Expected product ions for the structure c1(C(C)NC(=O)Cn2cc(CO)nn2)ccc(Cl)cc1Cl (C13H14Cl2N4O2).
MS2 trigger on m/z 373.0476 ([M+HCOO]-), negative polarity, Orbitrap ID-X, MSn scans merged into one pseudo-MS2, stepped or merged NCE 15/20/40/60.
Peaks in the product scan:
mz,intensity,formula
327.0421,100,C13H13Cl2N4O2-
66.0347,5,C4H4N-
41.9983,5,CNO-
98.0358,4,C3H4N3O-
44.9977,3,
68.0252,3,C2H2N3-
40.0191,2,C2H2N-
